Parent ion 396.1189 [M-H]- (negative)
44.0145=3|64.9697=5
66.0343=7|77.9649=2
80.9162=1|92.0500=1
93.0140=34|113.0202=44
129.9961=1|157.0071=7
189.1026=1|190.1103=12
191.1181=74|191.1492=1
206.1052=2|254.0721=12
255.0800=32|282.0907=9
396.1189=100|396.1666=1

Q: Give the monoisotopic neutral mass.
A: 397.1272
Q: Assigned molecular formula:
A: C18H21F2N3O3S
Q: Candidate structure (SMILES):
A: CC(C)CN1CCn2cc(S(=O)(=O)NCc3ccc(F)cc3F)cc2C1=O
Q: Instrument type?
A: Orbitrap ID-X
Q: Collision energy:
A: stepped or merged NCE 20/45/60
